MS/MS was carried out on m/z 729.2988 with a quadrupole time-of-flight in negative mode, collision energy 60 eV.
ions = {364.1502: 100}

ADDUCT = [2M-H]-
FORMULA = C21H20FN3O2
RDBE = 13
